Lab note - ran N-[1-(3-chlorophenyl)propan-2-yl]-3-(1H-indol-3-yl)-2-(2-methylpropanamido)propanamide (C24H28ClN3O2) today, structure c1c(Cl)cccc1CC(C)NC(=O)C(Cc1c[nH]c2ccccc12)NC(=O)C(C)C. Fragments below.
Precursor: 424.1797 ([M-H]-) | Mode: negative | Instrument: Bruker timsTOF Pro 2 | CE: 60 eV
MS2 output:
(73.0401; 19), (99.0559; 65), (116.0503; 10), (125.0161; 67), (125.0217; 9), (125.0723; 29), (126.0555; 51), (142.0656; 28), (143.0824; 100), (169.0978; 8), (185.0741; 5)
CCS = 202.1
